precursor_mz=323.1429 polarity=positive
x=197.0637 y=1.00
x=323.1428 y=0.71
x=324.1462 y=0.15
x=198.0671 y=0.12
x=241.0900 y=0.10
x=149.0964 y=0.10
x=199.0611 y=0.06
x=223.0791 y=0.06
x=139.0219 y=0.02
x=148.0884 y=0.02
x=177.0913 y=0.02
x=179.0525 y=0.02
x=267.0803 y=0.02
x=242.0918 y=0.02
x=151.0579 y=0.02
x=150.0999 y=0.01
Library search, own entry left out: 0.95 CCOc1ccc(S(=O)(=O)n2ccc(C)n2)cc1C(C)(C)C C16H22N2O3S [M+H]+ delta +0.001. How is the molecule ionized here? [M+H]+. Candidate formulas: C16H22N2O3S (+1.6 ppm), C14H27O4PS (-3.5 ppm), C17H15FN6 (+4.3 ppm), C12H22N2O8 (-6.2 ppm), C10H22ClF3N4O2 (-8.4 ppm); 45 CHNOPSFCl formulas within 10 ppm. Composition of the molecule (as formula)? C16H22N2O3S. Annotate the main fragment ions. 241.0900 C12H17O3S+; 197.0637 C10H13O2S+; 149.0964 C10H13O+. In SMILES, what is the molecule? CCOc1ccc(S(=O)(=O)n2cnc(C)c2)cc1C(C)(C)C. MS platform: Bruker timsTOF Pro 2. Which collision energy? 20 eV. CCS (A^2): 178.7.
